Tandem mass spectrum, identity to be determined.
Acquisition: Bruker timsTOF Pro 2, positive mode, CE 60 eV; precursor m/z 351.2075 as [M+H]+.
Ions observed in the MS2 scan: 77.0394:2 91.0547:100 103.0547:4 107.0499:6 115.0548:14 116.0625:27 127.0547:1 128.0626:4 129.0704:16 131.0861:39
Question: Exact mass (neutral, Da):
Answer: 350.1994
Question: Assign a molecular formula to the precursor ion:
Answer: C22H27N2O2+
Question: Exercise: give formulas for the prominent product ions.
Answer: 131.0861 C10H11+, 116.0625 C9H8+, 91.0547 C7H7+
Question: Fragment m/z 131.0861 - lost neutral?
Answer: C12H16N2O2
Question: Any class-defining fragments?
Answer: 91.0547 = benzyl/tropylium; 77.0394 = phenyl
Question: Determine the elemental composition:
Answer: C22H26N2O2
Question: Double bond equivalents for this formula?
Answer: 11
Question: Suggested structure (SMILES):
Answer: C(c1cccc(O)c1)N1CCN(C(=O)C2(c3ccccc3C)CC2)CC1
